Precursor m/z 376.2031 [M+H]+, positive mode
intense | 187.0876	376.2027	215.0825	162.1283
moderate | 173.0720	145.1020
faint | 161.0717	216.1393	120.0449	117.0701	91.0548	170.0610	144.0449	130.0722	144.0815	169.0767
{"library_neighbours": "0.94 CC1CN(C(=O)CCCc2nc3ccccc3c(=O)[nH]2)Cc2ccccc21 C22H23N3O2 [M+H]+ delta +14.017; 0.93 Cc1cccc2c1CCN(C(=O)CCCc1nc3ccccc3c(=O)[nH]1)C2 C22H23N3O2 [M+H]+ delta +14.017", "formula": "C23H25N3O2", "fragments": "215.0825 C12H11N2O2+, 187.0876 C11H11N2O+, 173.0720 C10H9N2O+, 162.1283 C11H16N+, 145.1020 C11H13+", "diagnostic_ions": "91.0548 = benzyl/tropylium", "rdbe": "13", "smiles": "CCC1Cc2ccccc2CN1C(=O)CCCc1nc2ccccc2c(=O)[nH]1", "instrument": "Bruker timsTOF Pro 2", "collision_energy": "stepped 20/40/60 eV", "ccs": "196.5"}
